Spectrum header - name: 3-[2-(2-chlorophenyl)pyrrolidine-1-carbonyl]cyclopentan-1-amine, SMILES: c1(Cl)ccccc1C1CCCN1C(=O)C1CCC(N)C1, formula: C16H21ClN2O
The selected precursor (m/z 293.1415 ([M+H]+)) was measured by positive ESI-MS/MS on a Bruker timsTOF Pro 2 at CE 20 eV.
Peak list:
mz <- c(112.0766, 165.0474, 182.0740, 276.1164, 293.1424)
intensity <- c(0.08, 0.13, 0.98, 0.08, 1.00)
